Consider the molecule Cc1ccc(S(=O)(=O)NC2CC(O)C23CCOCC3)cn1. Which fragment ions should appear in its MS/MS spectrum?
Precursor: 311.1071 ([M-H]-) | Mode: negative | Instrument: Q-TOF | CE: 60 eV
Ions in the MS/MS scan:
Large: m/z 92.051 [C6H6N-]
Medium: m/z 156.013 [C6H6NO2S-], 107.062
Small: m/z 171.021
